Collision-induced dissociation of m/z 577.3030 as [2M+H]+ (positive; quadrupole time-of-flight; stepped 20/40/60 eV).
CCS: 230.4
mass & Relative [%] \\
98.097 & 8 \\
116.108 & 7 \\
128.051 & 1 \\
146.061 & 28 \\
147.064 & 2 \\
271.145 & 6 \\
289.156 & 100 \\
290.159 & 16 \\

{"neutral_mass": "288.1474", "formula": "C16H20N2O3", "precursor_ion": "C32H41N4O6+", "smiles": "CC1CN(C(=O)C2CC(=O)Nc3ccccc32)CCC1O"}
